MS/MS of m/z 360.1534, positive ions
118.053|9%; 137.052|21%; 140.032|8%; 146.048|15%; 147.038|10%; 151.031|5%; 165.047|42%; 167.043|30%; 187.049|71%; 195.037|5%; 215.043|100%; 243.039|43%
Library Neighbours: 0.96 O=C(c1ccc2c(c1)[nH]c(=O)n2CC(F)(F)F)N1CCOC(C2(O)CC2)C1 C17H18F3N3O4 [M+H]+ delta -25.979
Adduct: [M+H]+
Formula: C16H20F3N3O3
Smiles: CCN(CC(C)OC)C(=O)c1ccc2c(c1)[nH]c(=O)n2CC(F)(F)F
Instrument: Bruker timsTOF Pro 2
Collision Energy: 60 eV
Ccs: 182.5
